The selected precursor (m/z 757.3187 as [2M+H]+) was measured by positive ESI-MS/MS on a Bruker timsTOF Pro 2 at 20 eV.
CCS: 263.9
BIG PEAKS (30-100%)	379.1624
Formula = C20H21F3N2O2
Precursor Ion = C40H43F6N4O4+
Fragments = 379.1624 C20H22F3N2O2+
